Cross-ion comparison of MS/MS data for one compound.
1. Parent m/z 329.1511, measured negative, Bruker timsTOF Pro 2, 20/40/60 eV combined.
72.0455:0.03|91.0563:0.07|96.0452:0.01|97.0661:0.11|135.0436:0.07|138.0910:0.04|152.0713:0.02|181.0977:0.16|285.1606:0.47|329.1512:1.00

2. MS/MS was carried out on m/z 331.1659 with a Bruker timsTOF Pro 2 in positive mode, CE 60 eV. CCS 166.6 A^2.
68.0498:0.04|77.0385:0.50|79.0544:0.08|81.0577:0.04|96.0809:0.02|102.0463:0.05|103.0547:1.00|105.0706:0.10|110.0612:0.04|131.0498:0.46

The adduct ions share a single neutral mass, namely 330.1584 from 329.1511 as [M-H]-; 330.1586 from 331.1659 as [M+H]+.
FORMULA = C18H22N2O4
FRAGMENTS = from the [M-H]- precursor, 285.1606 C17H21N2O2-, 181.0977 C9H13N2O2-, 135.0436 C8H7O2-, 97.0661 C6H9O-, 91.0563 C7H7-
SMILES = Cc1noc(C)c1CC(C)C(=O)NCCc1ccc(C(=O)O)cc1
